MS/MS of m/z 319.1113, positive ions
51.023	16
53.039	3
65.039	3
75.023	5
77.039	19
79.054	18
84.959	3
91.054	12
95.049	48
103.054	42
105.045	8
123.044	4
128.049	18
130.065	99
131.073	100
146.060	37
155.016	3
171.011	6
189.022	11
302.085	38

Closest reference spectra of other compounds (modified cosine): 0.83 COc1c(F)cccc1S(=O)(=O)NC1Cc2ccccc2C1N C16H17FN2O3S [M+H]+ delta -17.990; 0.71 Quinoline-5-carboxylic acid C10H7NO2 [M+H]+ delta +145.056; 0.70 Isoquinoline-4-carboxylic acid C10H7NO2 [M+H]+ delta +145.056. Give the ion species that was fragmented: [M+H]+. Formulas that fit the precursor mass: C16H18N2O3S (+0.7 ppm), C19H14F4 (+2.7 ppm), C13H25ClF2S2 (-4.4 ppm); 34 CHNOPSFCl formulas within 5 ppm. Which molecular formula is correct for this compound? C16H18N2O3S. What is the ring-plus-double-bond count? 9. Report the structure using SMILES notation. COc1ccccc1S(=O)(=O)NC1Cc2ccccc2C1N. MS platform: Orbitrap ID-X, MSn scans merged into one pseudo-MS2. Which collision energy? stepped or merged NCE 15/20/40/60.
